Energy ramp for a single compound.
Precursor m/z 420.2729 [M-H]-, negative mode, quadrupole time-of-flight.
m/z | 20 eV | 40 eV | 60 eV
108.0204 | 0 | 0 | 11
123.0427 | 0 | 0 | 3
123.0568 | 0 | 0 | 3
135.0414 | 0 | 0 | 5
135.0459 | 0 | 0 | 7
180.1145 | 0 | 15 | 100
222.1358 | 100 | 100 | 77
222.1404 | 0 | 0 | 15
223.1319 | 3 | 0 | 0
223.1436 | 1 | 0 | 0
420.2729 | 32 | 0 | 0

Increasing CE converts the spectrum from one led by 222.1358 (C10H16N5O-) to one led by 180.1145 (C9H14N3O-).
Q: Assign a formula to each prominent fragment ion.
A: 222.1358 C10H16N5O-, 180.1145 C9H14N3O-, 108.0204 C4H2N3O-
Q: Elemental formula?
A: C20H35N7O3
Q: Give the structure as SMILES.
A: CC1CN(CCCNC(=O)N2CCC(N(C)Cc3cc(=O)[nH]c(N)n3)C2)CC(C)O1
